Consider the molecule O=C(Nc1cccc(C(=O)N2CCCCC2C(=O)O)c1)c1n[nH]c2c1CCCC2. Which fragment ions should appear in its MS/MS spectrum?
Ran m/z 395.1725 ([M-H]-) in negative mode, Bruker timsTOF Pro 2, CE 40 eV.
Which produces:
(119.0623 113) "C7H7N2-"
(121.0775 999) "C7H9N2-"
(146.0727 134) "C8H8N3-"
(148.0767 26) "C9H10NO-"
(164.0360 78)
(164.0835 200) "C8H10N3O-"
(201.1033 75) "C12H13N2O-"
(203.1186 63) "C12H15N2O-"
(247.1067 28)
(268.1074 32) "C15H14N3O2-"
(323.1900 68) "C19H23N4O-"
(349.1590 26)
(349.1665 183) "C20H21N4O2-"
(351.1826 768) "C20H23N4O2-"
(378.1678 25) "C21H22N4O3-"
(395.1715 37) "C21H23N4O4-"
CCS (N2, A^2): 209.3
